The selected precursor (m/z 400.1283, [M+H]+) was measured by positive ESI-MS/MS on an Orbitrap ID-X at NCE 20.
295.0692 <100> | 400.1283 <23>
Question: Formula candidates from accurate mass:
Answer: C19H21F3NO3P (-0.2 ppm), C11H23ClF4N5O2P (-0.9 ppm), C18H17F4N3O3 (+1.1 ppm), C23H23ClFNS (-3.4 ppm), C16H23ClN5O3P (-4.2 ppm); 75 CHNOPSFCl formulas within 5 ppm
Question: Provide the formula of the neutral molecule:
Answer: C18H17F4N3O3
Question: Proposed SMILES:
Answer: c1(Oc2cccc(C(=O)N3CC(O)C(F)C3)c2)cc(CN)cc(C(F)(F)F)n1
